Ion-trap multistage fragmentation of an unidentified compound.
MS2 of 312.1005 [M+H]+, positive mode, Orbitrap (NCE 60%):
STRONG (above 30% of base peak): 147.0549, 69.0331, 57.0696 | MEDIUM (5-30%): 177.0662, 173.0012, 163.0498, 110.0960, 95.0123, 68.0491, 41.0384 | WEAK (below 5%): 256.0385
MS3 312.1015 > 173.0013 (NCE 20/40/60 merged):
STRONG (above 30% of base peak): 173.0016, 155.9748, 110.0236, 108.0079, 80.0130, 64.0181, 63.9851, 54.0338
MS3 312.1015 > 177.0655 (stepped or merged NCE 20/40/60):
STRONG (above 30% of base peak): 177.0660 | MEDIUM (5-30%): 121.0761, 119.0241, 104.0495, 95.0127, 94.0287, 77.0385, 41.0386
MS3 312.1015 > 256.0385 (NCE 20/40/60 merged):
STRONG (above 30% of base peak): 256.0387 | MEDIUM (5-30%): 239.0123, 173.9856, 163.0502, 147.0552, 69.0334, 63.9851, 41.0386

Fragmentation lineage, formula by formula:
C13H18N3O4S+ -(C8H13NO)-> C5H5N2O3S+
C13H18N3O4S+ -(C4H9NO2S)-> C9H9N2O2+
C13H18N3O4S+ -(C4H8)-> C9H10N3O4S+
- MolecularFormula: C13H17N3O4S
- Identify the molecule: 5-(5-CYCLOPROPYL-1,3,4-OXADIAZOL-2-YL)-N-(2-METHYLPROPYL)FURAN-2-SULFONAMIDE
- Give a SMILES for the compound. CC(C)CNS(=O)(=O)c1ccc(-c2nnc(C3CC3)o2)o1
